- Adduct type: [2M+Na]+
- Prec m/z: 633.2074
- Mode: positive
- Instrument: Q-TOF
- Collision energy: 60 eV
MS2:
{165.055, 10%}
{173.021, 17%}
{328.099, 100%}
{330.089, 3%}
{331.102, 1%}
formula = C16H19NO3S
precursor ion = C32H38N2NaO6S2+
smiles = COc1cccc(C(=O)Nc2sc(C)c(C)c2C)c1OC
